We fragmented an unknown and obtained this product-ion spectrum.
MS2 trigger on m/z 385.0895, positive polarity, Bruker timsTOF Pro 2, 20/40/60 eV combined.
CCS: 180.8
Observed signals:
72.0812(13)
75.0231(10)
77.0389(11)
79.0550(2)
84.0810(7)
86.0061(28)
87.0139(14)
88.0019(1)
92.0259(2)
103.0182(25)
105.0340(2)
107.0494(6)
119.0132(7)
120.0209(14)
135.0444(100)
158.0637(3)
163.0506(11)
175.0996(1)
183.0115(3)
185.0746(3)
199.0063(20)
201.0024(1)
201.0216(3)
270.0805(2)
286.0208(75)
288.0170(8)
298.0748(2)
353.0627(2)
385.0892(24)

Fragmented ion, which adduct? [M+H]+
Give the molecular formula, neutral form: C16H20N2O5S2
Any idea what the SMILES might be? COC(=O)c1cccc(S(=O)(=O)N2CSCC2C(=O)N(C)C2CC2)c1
